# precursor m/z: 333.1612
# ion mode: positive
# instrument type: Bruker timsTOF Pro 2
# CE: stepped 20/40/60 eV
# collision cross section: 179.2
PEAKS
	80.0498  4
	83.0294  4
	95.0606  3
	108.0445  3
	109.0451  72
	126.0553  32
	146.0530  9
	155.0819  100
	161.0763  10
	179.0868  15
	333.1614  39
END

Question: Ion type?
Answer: [M+H]+
Question: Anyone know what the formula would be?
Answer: C18H21FN2O3
Question: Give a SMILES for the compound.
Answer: CC(CC(=O)N1CC(c2cc(CO)on2)C1)Cc1cccc(F)c1
